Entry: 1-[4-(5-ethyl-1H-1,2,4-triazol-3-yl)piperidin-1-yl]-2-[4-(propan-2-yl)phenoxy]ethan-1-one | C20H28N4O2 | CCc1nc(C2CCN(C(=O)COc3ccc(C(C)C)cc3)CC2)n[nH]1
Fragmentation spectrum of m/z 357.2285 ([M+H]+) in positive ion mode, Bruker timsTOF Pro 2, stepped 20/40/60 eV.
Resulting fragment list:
strong (>30%): 357.2293 [C20H29N4O2+] 179.1294 [C9H15N4+] 124.0875 [C6H10N3+]
medium (5-30%): 339.2185 [C20H27N4O+] 221.1402 [C11H17N4O+] 193.1451 [C10H17N4+] 181.1453 [C9H17N4+] 150.1029 [C8H12N3+] 149.0963 [C10H13O+] 98.0718 [C4H8N3+] 91.0549 [C7H7+]
weak (<5%): 96.0813 [C6H10N+]
Ion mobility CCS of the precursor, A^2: 188.1
